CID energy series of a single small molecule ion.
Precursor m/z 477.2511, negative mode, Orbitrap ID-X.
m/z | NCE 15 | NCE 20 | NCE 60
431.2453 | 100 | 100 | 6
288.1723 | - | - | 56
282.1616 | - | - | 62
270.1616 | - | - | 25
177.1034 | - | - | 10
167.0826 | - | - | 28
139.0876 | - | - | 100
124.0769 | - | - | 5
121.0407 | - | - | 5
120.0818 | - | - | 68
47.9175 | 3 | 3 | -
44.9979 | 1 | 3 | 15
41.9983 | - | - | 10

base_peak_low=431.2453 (C26H31N4O2-); base_peak_high=139.0876 (C7H11N2O-)
- How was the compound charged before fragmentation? [M+HCOO]-
- For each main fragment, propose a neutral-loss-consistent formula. 431.2453 C26H31N4O2-, 288.1723 C16H22N3O2-, 282.1616 C17H20N3O-, 270.1616 C16H20N3O-, 167.0826 C8H11N2O2-, 139.0876 C7H11N2O-, 120.0818 C8H10N-, 41.9983 CNO-
- MolecularFormula: C26H32N4O2
- Compound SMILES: c1c(C)cc(C)cc1NC(=O)CN1CCC(C(=O)NCCc2c[nH]c3ccccc23)CC1
